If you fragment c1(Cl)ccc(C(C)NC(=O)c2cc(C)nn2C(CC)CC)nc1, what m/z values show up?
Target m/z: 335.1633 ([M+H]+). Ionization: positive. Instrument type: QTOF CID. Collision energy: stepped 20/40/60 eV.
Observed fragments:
140.0274 100 C7H7ClN+
109.0408 54
265.0860 50 C12H14ClN4O+
126.0673 10 C5H8N3O+
335.1651 9 C17H24ClN4O+
179.1190 8
111.9959 7 C5H3ClN+
104.0508 5 C7H6N+
247.0756 5 C12H12ClN4+
CCS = 186.3
